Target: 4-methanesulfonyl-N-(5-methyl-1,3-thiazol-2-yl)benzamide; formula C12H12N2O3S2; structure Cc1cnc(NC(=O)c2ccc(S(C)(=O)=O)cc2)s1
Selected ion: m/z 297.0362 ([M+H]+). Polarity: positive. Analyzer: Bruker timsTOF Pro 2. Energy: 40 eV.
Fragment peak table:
279.0264 [67] = C12H11N2O2S2+
200.0406 [67] = C11H8N2S+
183.0118 [534] = C8H7O3S+
121.0293 [999]
120.0213 [60]
93.0342 [156]
